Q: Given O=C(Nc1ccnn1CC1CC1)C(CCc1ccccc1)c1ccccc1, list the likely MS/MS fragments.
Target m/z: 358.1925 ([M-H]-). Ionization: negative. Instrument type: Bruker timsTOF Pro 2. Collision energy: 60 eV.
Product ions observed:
m/e;rel_int [%];ion
82.0410;21;C3H4N3-
91.0556;100;C7H7-
109.0759;3;C6H9N2-
117.0343;79;C8H5O-
136.0879;2;C7H10N3-
137.0947;3;
